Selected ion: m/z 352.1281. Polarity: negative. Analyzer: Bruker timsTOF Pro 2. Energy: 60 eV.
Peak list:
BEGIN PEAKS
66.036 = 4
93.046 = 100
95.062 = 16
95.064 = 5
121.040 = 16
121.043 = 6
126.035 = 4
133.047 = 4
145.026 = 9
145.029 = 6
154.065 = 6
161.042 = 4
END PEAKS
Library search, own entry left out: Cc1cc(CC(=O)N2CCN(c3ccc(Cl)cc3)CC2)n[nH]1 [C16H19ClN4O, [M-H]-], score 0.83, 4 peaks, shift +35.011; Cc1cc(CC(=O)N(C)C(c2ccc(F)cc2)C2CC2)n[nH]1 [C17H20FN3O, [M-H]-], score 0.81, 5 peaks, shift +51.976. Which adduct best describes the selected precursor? [M-H]-. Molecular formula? C17H18F3N3O2. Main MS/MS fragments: 154.065 C11H8N-, 145.026 C7H4F3-, 121.040 C6H5N2O-, 95.062 C5H7N2-, 93.046 C5H5N2-. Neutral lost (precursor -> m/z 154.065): C6H9F3N2O2. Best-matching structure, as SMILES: c1(CC(=O)N2CC(O)CC2c2ccccc2C(F)(F)F)nc[nH]c1C.
